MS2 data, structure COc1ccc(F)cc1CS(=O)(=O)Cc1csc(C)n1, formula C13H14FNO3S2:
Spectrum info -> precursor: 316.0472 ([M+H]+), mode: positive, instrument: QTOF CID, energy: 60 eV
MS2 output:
[70.995=3 83.029=33[C5H4F+] 89.038=4[C7H5+] 109.045=100[C7H6F+]]
Collision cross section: 163.2
